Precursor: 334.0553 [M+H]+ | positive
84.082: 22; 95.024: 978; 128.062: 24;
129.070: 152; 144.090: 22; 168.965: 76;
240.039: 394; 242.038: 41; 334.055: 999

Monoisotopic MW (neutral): 333.0477. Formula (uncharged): C15H16BrN3O. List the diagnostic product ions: 84.082 = tetrahydropyridinium (piperidine type). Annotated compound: 4-(4-bromophenyl)-1-(1H-pyrazole-4-carbonyl)piperidine. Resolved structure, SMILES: c1cc(Br)ccc1C1CCN(C(=O)c2cn[nH]c2)CC1. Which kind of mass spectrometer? Bruker timsTOF Pro 2. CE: 20/40/60 eV combined. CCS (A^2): 177.6.
